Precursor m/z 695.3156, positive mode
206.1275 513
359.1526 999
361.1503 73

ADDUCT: [2M+Na]+
NEUTRAL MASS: 336.1620
FORMULA: C16H24N4O2S
PRECURSOR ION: C32H48N8NaO4S2+
FRAGMENTS: 206.1275 C9H17N3NaO+
RDBE: 7
SMILES: CC(NC(=O)N1CCC(CN2CCNC2=O)CC1)c1ccsc1
NAME: 4-[(2-oxoimidazolidin-1-yl)methyl]-N-[1-(thiophen-3-yl)ethyl]piperidine-1-carboxamide
INSTRUMENT: Bruker timsTOF Pro 2
COLLISION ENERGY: 60 eV
CCS: 254.0
